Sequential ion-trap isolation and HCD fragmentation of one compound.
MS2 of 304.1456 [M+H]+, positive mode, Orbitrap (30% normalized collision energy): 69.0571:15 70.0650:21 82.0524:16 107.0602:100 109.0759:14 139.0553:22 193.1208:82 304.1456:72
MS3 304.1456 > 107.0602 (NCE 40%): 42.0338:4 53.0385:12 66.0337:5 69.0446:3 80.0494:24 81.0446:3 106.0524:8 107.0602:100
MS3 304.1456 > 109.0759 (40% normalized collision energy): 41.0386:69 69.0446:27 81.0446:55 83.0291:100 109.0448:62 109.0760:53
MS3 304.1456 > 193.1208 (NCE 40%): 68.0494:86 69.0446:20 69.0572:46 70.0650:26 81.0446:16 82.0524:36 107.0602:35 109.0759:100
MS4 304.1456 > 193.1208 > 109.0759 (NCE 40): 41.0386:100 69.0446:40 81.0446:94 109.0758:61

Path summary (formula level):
C16H19FN3O2+ -(C10H12FNO2)-> C6H7N2+
C16H19FN3O2+ -(C10H10FNO2)-> C6H9N2+
C16H19FN3O2+ -(C6H4FO)-> C10H15N3O+ -(C4H6NO)-> C6H9N2+
Q: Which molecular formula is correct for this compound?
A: C16H18FN3O2
Q: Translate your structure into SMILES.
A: CC(Oc1ccccc1F)C(=O)N1CC(Cn2ccnc2)C1
